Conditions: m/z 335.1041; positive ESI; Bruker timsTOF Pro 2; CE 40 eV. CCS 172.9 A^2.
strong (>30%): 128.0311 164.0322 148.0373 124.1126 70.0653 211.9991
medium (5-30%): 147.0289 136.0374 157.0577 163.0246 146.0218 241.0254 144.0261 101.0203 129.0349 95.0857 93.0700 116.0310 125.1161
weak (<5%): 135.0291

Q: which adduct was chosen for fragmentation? [M+H]+. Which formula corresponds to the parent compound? C14H17F3N2O2S. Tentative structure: CN(CC1CC=CCC1)S(=O)(=O)c1ccc(C(F)(F)F)nc1.
